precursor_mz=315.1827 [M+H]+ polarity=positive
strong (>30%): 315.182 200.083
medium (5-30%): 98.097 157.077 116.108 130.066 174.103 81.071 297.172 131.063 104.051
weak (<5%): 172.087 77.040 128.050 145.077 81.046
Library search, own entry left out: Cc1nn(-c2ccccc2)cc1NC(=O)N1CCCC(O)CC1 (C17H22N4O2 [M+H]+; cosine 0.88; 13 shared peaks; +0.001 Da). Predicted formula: C17H22N4O2. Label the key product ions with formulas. 297.172 C17H21N4O+; 200.083 C11H10N3O+; 174.103 C10H12N3+; 157.077 C10H9N2+; 116.108 C6H14NO+; 104.051 C7H6N+; 98.097 C6H12N+; 81.071 C6H9+. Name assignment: 1-[(1R,2R)-2-hydroxycyclohexyl]-3-(3-methyl-1-phenyl-1H-pyrazol-4-yl)urea. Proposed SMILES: Cc1nn(-c2ccccc2)cc1NC(=O)NC1CCCCC1O. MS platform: Bruker timsTOF Pro 2. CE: stepped 20/40/60 eV. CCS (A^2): 181.8.
